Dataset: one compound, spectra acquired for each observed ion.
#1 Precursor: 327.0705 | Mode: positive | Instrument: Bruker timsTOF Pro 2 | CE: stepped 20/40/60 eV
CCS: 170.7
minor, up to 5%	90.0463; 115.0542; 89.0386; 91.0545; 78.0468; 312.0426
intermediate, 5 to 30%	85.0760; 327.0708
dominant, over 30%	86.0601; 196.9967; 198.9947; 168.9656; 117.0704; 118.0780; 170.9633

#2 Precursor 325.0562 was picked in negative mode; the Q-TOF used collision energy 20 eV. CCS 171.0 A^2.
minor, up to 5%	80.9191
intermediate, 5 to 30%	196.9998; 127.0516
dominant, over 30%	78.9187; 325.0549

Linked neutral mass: 326.0632 from 327.0705 as [M+H]+; 326.0635 from 325.0562 as [M-H]-
formula	C14H19BrN2O2
fragments	from the [M+H]+ precursor, 196.9967 C9H10Br+, 118.0780 C9H10+, 117.0704 C9H9+, 86.0601 C4H8NO+, 85.0760 C4H9N2+
smiles	CC(C)(C(=O)NCCCC(N)=O)c1ccc(Br)cc1
name	4-[2-(4-bromophenyl)-2-methylpropanamido]butanamide
